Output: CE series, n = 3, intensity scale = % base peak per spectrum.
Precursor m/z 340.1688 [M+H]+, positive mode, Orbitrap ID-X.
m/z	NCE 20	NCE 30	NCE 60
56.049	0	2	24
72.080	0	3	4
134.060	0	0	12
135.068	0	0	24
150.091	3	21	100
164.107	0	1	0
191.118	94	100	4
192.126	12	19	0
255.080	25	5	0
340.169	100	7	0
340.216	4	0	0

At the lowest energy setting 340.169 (C16H26N3O3S+) is the base peak; at the highest, 150.091 (C9H12NO+) is.
Annotate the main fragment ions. 255.080 C11H15N2O3S+, 192.126 C11H16N2O+, 191.118 C11H15N2O+, 150.091 C9H12NO+, 135.068 C8H9NO+, 134.060 C8H8NO+, 56.049 C3H6N+. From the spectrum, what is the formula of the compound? C16H25N3O3S. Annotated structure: COc1ccccc1N1CCN(S(=O)(=O)N2CCC(C)C2)CC1.
